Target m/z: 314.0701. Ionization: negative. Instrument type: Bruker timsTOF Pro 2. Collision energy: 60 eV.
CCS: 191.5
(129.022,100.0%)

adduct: [M-H]-
neutral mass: 315.0775
formula: C16H14ClN3O2
smiles: Cc1nn(Cc2cc(C(=O)O)c3ccccc3n2)c(C)c1Cl
